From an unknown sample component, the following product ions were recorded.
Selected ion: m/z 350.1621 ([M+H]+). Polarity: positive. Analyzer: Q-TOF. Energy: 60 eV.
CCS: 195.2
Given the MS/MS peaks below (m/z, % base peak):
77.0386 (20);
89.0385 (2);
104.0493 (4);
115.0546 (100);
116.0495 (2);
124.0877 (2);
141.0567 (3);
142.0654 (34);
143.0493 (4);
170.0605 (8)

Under [M+H]+, neutral M equals 350.1621 - 1.0073 = 349.1548 Da.
Formula: C19H19N5O2, +2.7 ppm, RDBE 13 (one of 53 candidates at 10 ppm).
So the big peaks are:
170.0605 C11H8NO+, loss of C8H12N4O
142.0654 C10H8N+, loss of C9H12N4O2
141.0567 C10H7N+, loss of C9H13N4O2
77.0386 C6H5+, loss of C13H15N5O2; phenyl
Here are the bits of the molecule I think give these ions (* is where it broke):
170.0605 *c1ccnc(Oc2ccccc2)c1
77.0386 *c1ccccc1
Identified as 4-{3-ethyl-5H,6H,7H,8H-[1,2,4]triazolo[4,3-a]pyrazine-7-carbonyl}-2-phenoxypyridine (C19H19N5O2); SMILES: CCc1nnc2n1CCN(C(=O)c1ccnc(Oc3ccccc3)c1)C2
